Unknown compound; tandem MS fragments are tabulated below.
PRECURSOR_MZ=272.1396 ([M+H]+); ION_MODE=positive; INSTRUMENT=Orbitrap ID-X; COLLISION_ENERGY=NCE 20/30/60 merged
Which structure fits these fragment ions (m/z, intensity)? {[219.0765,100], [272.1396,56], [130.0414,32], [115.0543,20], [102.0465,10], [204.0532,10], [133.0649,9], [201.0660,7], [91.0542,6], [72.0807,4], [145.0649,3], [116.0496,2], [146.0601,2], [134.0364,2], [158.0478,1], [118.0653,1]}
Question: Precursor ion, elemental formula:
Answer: C15H18N3O2+
Question: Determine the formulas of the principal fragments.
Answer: 201.0660 C11H9N2O2+, 91.0542 C7H7+, 72.0807 C4H10N+
Question: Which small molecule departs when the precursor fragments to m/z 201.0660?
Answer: C4H9N
Question: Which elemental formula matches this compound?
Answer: C15H17N3O2
Question: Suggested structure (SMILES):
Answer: COc1ccccc1-c1cc(C(=O)N2CC(C)C2)[nH]n1
